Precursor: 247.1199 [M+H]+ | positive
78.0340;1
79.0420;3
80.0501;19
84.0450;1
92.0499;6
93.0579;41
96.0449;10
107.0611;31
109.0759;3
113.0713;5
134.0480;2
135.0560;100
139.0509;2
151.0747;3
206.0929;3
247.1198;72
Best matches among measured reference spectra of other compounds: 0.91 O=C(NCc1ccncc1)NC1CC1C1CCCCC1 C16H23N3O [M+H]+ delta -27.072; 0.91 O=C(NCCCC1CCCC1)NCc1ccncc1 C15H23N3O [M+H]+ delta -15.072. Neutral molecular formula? C12H14N4O2. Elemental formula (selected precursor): C12H15N4O2+. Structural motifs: urea; pyridine. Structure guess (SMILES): N(Cc1cc(C)no1)C(=O)NCc1ccncc1. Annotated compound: 3-[(3-methyl-1,2-oxazol-5-yl)methyl]-1-[(pyridin-4-yl)methyl]urea. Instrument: Bruker timsTOF Pro 2. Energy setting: stepped 20/40/60 eV.
